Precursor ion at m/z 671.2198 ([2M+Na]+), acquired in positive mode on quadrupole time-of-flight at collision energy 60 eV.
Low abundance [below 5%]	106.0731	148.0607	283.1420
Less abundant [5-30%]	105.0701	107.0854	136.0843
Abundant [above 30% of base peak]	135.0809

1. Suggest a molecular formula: C15H20N2O4S
2. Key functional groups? sulfone, methoxy, benzene ring
3. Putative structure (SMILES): COc1ccc(C)cc1CS(=O)(=O)Cc1nnc(C(C)C)o1
